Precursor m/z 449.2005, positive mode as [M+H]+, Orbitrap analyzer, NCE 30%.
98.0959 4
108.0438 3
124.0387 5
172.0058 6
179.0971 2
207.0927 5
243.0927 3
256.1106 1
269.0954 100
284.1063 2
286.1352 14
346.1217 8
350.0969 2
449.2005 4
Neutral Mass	448.1944
Formula	C22H29FN4O3S
Rdbe	10
Name	1-(2-FLUOROPHENYL)-4-{1-METHYL-4-[(4-METHYLPIPERIDIN-1-YL)SULFONYL]-1H-PYRROLE-2-CARBONYL}PIPERAZINE
Smiles	CC1CCN(S(=O)(=O)c2cc(C(=O)N3CCN(c4ccccc4F)CC3)n(C)c2)CC1
